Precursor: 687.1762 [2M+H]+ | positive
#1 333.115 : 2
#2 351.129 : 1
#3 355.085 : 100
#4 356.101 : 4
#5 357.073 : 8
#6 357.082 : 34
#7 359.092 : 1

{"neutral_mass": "343.0836", "formula": "C16H14ClN5O2", "instrument": "Bruker timsTOF Pro 2", "collision_energy": "20 eV", "ccs": "250.6"}
